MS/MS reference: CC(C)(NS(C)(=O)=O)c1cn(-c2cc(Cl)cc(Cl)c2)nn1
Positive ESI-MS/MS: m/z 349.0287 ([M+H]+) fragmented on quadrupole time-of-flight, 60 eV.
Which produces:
108.985 20 C6H2Cl+
144.961 100 C6H3Cl2+
154.065 13
155.073 12
156.081 18
163.019 10
164.027 11
171.972 15
172.967 26
176.027 16
190.042 65
210.995 11
